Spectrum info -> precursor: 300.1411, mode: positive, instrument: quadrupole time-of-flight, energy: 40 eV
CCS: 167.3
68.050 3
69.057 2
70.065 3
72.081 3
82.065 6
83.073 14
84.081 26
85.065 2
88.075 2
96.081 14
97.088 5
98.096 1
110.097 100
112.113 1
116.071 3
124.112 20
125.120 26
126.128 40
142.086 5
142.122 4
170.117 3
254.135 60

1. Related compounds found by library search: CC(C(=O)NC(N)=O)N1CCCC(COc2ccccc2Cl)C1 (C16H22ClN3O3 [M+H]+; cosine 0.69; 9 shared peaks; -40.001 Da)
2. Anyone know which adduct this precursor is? [M+H]+
3. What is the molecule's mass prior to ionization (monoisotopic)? 299.1333
4. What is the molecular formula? C15H19F2NO3
5. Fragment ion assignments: 254.135 C14H18F2NO+, 126.128 C8H16N+, 125.120 C8H15N+, 124.112 C8H14N+, 110.097 C7H12N+, 96.081 C6H10N+, 84.081 C5H10N+, 83.073 C5H9N+
6. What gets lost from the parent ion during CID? CH2O2 (formic acid (or H2O + CO)) to 254.135
7. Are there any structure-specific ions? 84.081 = tetrahydropyridinium (piperidine type)
8. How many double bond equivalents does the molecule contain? 6
9. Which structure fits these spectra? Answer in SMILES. C(=O)(O)C(CC)N1CCC(Oc2ccc(F)cc2F)CC1
